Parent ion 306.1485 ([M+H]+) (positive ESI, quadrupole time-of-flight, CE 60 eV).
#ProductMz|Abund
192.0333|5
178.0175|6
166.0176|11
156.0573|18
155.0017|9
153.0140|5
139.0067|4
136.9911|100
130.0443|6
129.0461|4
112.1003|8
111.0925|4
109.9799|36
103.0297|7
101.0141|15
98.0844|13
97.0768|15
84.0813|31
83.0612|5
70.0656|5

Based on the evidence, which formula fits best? C15H20ClN5
Can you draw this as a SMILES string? CCN1CCN(C2CN(c3ncc(C#N)cc3Cl)C2)CC1
